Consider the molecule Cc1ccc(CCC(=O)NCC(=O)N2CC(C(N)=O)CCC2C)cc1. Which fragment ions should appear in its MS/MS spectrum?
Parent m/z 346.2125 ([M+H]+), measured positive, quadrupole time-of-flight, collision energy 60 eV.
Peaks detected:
peakList = [(77.039, 110), (91.055, 140), (97.065, 83), (98.097, 738), (105.071, 999), (108.080, 87), (114.092, 358), (117.071, 103), (119.087, 624), (126.092, 434), (143.119, 165), (147.082, 196)]
CCS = 177.2
